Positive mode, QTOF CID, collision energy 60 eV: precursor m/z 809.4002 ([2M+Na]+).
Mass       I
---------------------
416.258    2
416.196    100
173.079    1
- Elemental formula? C23H27N3O3
- Total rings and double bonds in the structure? 12
